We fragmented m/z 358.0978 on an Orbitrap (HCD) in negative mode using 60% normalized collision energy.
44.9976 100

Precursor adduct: [M+HCOO]-. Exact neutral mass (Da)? 313.1000. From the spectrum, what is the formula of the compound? C16H21Cl2NO. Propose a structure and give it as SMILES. O=C(CCC1CCCCC1)NCc1ccc(Cl)c(Cl)c1.
